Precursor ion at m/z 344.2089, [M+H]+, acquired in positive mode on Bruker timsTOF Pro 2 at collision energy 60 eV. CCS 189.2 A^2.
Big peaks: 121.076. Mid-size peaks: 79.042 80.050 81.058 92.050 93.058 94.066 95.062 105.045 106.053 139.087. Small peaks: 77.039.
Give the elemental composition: C18H25N5O2
Which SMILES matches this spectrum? Cn1cc(C2CN(C(=O)c3cc(N(C)C)ccn3)CC2COC)cn1
